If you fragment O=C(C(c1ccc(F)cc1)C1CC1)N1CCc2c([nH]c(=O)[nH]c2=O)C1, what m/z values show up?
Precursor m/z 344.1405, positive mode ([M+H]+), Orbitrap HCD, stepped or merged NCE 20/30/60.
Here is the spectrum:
over 30%: m/z 80.0491 [C5H6N+]; 170.0006; 344.1396 [C18H19FN3O3+]
5 to 30%: m/z 109.0447 [C7H6F+]; 123.0551 [C6H7N2O+]; 141.0146; 149.0758 [C10H10F+]; 194.0563 [C8H8N3O3+]
